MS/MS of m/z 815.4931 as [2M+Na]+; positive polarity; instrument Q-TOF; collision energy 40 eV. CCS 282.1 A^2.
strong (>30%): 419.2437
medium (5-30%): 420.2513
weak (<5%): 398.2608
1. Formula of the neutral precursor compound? C23H32N4O2
2. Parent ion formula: C46H64N8NaO4+
